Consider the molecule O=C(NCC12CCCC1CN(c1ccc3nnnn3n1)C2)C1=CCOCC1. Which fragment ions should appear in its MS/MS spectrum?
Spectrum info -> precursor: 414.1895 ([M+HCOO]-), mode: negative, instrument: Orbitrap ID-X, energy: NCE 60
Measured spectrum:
41.998 122 CNO-
44.998 999
91.030 180
131.037 178
